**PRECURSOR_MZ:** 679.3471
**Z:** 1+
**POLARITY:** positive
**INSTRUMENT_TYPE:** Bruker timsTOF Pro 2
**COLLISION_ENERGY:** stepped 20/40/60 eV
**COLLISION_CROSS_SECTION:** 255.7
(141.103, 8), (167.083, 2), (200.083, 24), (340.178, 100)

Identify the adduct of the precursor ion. [2M+H]+
Molecular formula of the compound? C18H21N5O2
Assign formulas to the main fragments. 340.178 C18H22N5O2+, 200.083 C11H10N3O+, 141.103 C7H13N2O+
Structural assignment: Cn1ncc(NC(=O)N2CCC3(CNC(=O)C3)C2)c1-c1ccccc1
